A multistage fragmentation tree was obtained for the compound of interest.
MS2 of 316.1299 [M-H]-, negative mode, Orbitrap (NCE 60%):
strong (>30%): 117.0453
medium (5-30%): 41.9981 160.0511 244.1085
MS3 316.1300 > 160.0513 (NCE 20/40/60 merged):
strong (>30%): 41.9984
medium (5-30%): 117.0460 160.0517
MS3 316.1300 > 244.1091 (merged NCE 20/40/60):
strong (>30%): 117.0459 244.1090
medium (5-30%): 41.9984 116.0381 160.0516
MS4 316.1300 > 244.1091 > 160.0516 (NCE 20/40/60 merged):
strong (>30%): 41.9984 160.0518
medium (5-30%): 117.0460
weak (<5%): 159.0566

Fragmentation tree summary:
C16H18N3O4- -(C8H12O3)-> C8H6N3O-
C16H18N3O4- -(C3H4O2)-> C13H14N3O2- -(C5H8O)-> C8H6N3O-
1. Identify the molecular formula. C16H19N3O4
2. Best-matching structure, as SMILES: O=C(O)CCN(CC1CCCO1)C(=O)c1ccc2[nH]ncc2c1
